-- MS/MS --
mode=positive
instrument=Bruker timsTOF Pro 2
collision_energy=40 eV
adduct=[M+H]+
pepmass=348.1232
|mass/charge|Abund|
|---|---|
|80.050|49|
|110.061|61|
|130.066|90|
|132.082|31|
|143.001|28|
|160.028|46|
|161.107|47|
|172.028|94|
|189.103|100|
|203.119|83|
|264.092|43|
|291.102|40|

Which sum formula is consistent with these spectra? C16H18ClN5O2. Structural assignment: COc1ncc(Cl)c(NCC2CC(=O)N(C)C2c2ccncc2)n1.
